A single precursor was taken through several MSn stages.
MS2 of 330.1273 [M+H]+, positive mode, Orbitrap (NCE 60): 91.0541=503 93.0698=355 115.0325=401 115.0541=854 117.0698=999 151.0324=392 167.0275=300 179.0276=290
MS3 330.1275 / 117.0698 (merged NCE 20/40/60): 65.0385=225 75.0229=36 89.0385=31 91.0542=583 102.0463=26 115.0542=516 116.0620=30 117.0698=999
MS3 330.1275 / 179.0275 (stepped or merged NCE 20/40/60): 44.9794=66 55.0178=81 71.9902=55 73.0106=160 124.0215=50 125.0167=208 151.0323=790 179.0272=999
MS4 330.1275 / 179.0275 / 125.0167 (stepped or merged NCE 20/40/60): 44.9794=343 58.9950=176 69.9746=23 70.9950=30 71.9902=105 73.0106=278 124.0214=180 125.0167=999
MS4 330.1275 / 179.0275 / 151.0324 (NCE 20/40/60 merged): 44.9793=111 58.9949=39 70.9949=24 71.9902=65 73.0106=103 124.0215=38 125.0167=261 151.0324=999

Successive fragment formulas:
C17H20N3O2S+, minus C8H11N3O2S gives C9H9+
C17H20N3O2S+, minus C9H13NO gives C8H7N2OS+, minus C3H2O gives C5H5N2S+
C17H20N3O2S+, minus C9H13NO gives C8H7N2OS+, minus CO gives C7H7N2S+
What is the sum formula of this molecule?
C17H19N3O2S
Resolved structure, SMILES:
Cc1cn2c(=O)cc(CNC(CO)c3ccccc3C)nc2s1
